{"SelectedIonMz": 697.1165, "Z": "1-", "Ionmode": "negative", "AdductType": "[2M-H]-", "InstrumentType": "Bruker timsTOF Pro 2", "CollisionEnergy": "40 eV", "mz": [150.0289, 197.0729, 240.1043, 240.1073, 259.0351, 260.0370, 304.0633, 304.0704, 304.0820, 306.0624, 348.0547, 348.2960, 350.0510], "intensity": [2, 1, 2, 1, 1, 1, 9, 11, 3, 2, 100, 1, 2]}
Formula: C16H15NO6S
Smiles: Cc1cccc(NS(=O)(=O)c2cccc3c2OCCO3)c1C(=O)O
Name: 2-(2,3-dihydro-1,4-benzodioxine-5-sulfonamido)-6-methylbenzoic acid
